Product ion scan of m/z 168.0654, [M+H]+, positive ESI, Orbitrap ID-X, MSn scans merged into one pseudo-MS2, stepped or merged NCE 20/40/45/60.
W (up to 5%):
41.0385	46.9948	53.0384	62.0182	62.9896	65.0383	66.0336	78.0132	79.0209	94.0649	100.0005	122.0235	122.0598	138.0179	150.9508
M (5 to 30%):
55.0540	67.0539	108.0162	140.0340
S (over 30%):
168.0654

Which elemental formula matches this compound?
C8H9NO3
SMILES:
O=C(O)c1coc(C2CCC2)n1
